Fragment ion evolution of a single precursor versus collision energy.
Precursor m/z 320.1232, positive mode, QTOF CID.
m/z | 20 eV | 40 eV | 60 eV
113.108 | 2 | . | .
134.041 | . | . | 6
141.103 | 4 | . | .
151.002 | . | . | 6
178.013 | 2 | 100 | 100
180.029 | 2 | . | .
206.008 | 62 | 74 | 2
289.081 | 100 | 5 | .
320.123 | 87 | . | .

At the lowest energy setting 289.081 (C15H14FN2OS+) is the base peak; at the highest, 178.013 (C9H5FNS+) is.
Which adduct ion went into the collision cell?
[M+H]+
Annotate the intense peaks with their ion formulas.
289.081 C15H14FN2OS+; 206.008 C10H5FNOS+; 178.013 C9H5FNS+
Give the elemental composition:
C16H18FN3OS
Best-matching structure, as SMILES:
CNC1CCCN(C(=O)c2cnc(-c3ccccc3F)s2)C1
